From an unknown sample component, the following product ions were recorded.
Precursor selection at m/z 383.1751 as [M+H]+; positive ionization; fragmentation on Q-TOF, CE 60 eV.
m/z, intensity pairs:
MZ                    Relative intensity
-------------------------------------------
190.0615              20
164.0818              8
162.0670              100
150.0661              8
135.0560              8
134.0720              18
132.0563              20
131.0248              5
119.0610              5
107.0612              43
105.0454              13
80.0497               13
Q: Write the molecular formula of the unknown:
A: C17H26N4O4S
Q: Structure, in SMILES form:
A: CC1CCC(NC(=O)Cn2cnc3c(c2=O)CCN(S(C)(=O)=O)C3)CC1
